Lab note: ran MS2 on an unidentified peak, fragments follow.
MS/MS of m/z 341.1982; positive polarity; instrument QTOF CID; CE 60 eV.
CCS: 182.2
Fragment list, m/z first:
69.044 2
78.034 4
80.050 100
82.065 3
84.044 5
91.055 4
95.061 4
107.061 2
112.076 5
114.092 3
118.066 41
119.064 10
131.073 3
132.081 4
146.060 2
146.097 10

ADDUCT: [M+H]+
FORMULA: C19H24N4O2
SMILES: c12ccccc1CCCN2C(=O)CN1CC(OC)CC1c1ncc[nH]1
